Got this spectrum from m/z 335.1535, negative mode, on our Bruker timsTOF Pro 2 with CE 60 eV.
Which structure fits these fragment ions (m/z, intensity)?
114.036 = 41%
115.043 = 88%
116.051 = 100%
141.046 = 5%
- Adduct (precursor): [M-H]-
- What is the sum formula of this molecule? C19H20N4O2
- Which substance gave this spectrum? N-{[6-(morpholin-4-yl)pyridin-2-yl]methyl}-1H-indole-6-carboxamide
- Inferred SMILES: O=C(NCc1cccc(N2CCOCC2)n1)c1ccc2cc[nH]c2c1
